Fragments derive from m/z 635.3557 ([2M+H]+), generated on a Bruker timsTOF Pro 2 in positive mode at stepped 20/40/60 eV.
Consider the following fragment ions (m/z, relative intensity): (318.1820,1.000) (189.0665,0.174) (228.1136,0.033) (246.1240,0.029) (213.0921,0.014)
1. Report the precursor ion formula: C34H47N6O6+
2. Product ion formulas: 318.1820 C17H24N3O3+, 228.1136 C13H14N3O+, 189.0665 C10H9N2O2+
3. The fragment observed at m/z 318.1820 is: C17H24N3O3+
4. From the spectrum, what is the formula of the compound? C17H23N3O3
5. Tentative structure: CCOC1CC(N(C)C(=O)c2ccc3c(c2)nc(CO)n3C)C1
6. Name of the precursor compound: N-(3-ethoxycyclobutyl)-2-(hydroxymethyl)-N,1-dimethyl-1H-1,3-benzodiazole-5-carboxamide
